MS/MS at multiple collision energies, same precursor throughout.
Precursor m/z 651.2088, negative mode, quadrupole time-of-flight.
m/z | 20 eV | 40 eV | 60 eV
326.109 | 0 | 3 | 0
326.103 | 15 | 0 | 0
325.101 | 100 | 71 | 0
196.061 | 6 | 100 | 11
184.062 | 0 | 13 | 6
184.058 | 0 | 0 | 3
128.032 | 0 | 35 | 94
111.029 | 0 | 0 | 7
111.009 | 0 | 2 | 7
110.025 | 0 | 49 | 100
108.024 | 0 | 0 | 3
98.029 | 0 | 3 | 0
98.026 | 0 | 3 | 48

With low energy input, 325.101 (C15H15F2N2O4-) is the prominent product ion; with high energy input, 110.025 (C5H4NO2-) is.
Ionized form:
[2M-H]-
Formula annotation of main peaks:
325.101 C15H15F2N2O4-; 196.061 C9H10NO4-; 184.062 C8H10NO4-; 128.032 C6H4F2N-; 110.025 C5H4NO2-
Determine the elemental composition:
C15H16F2N2O4
Which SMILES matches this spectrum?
O=C(O)CCCNC(=O)C1CC(=O)N(c2cc(F)cc(F)c2)C1
